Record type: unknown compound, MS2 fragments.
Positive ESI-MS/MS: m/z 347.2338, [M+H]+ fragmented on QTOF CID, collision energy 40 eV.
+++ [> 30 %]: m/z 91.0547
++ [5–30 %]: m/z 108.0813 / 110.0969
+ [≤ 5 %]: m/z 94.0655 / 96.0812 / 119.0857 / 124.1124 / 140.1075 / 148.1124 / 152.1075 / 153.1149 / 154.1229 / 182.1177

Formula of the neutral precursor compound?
C20H30N2O3
Top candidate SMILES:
O1C(C)CN(Cc2ccccc2)CC12CCN(C(=O)COCC)CC2
